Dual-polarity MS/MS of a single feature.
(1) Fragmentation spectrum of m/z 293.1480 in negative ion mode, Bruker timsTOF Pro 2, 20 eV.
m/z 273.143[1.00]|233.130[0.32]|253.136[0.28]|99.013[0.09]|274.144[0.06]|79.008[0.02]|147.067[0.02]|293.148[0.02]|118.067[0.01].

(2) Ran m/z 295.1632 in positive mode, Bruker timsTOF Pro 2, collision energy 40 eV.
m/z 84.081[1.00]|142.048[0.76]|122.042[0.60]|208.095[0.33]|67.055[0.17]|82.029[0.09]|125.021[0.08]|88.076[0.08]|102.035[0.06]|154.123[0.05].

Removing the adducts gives 294.1553 from 293.1480 as [M-H]-; 294.1559 from 295.1632 as [M+H]+.
From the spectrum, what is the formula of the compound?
C13H21F3N2O2
Can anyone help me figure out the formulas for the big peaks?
from the [M+H]+ precursor, 208.095 C9H13F3NO+; 142.048 C4H7F3NO+; 122.042 C4H6F2NO+; 84.081 C5H10N+; 67.055 C5H7+
Propose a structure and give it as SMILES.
O=C(CCC(F)(F)F)NC1CCCC1N1CCC(O)C1
